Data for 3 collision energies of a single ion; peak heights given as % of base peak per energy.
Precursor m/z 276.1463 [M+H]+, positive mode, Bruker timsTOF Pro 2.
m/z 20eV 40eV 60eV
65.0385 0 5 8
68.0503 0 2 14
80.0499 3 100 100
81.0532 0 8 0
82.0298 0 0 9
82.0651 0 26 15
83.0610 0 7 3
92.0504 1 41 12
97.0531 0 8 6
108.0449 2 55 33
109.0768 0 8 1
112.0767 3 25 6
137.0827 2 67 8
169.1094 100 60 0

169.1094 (C7H13N4O+) is most intense at low collision energy but is overtaken by 80.0499 (C5H6N+) at high collision energy.
Identify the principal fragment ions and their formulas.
169.1094 C7H13N4O+, 137.0827 C6H9N4+, 112.0767 C6H10NO+, 108.0449 C6H6NO+, 92.0504 C6H6N+, 82.0651 C5H8N+, 80.0499 C5H6N+, 68.0503 C4H6N+
Write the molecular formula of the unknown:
C13H17N5O2
In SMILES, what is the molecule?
COC1CN(C(=O)c2[nH]ccc2C)CC1c1c[nH]nn1
